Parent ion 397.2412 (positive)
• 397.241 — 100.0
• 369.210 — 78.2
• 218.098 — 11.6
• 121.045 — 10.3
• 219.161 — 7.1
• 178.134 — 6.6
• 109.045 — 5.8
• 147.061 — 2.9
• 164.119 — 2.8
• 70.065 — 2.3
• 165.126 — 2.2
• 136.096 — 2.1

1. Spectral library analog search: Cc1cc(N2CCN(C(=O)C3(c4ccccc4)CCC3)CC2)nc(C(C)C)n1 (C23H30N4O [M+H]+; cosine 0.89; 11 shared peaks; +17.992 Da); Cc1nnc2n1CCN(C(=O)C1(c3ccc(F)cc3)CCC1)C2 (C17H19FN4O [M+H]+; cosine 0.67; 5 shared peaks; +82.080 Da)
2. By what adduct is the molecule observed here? [M+H]+
3. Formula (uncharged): C23H29FN4O
4. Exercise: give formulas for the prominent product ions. 369.210 C21H26FN4O+, 219.161 C12H19N4+, 218.098 C13H13FNO+, 178.134 C10H16N3+, 121.045 C8H6F+
5. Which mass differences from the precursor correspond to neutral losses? C2H4 (ethylene) to 369.210
6. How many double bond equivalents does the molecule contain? 11
7. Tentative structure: Cc1cc(N2CCN(C(=O)C3(c4ccc(F)cc4)CCC3)CC2)nc(C(C)C)n1
8. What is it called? 4-{4-[1-(4-fluorophenyl)cyclobutanecarbonyl]piperazin-1-yl}-6-methyl-2-(propan-2-yl)pyrimidine
9. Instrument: Bruker timsTOF Pro 2
10. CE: 20/40/60 eV combined
11. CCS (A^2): 194.7
